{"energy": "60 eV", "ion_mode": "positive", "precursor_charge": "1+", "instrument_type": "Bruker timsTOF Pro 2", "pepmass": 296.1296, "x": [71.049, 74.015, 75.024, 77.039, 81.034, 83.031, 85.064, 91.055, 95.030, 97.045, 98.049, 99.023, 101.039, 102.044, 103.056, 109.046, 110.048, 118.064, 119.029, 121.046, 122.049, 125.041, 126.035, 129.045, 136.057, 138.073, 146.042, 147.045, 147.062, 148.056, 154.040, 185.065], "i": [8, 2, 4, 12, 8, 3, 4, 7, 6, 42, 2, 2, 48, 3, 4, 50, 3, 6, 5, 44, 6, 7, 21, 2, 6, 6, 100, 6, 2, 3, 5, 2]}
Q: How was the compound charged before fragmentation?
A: [M+H]+
Q: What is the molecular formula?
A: C15H18FNO4
Q: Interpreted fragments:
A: 146.042 C9H5FN+, 125.041 C7H6FO+, 121.046 C8H6F+, 109.046 C7H6F+, 97.045 C6H6F+, 81.034 C5H5O+, 77.039 C6H5+, 71.049 C4H7O+
Q: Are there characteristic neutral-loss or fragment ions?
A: 109.046 = fluorobenzyl; 91.055 = benzyl/tropylium; 77.039 = phenyl
Q: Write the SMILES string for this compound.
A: COC1CC(C(=O)NCC(C(=O)O)c2ccc(F)cc2)C1
Q: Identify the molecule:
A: 2-(4-fluorophenyl)-3-[(3-methoxycyclobutyl)formamido]propanoic acid
